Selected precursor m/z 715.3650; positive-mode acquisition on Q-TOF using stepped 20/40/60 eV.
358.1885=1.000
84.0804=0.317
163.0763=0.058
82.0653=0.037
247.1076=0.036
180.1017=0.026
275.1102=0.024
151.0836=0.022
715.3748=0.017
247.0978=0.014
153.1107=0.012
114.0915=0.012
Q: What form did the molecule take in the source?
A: [2M+H]+
Q: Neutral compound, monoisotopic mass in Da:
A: 357.1801
Q: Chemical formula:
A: C18H23N5O3
Q: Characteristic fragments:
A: 84.0804 = tetrahydropyridinium (piperidine type)
Q: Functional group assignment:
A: amide, secondary amine, benzene ring, piperidine
Q: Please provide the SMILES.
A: C1COc2ccc(CCNC(=O)c3cn(C4CCNCC4)nn3)cc2O1
